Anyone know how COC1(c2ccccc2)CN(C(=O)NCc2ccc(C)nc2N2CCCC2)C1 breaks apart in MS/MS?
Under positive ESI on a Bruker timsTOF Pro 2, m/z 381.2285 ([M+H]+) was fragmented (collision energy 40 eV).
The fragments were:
high (over 30%): 163.1236 [C10H15N2+], 175.1235 [C11H15N2+]. mid (5 to 30%): 106.0656 [C7H8N+], 218.1297 [C12H16N3O+]. low (up to 5%): 91.0549 [C7H7+], 144.0814 [C10H10N+], 160.0996 [C10H12N2+], 161.1075 [C10H13N2+], 173.1083 [C11H13N2+], 190.0871 [C11H12NO2+].
